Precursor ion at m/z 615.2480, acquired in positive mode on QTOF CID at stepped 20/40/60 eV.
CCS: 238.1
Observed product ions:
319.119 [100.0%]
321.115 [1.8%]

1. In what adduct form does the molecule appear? [2M+Na]+
2. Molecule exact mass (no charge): 296.1292
3. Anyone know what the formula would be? C15H21ClN2O2
4. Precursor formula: C30H42Cl2N4NaO4+
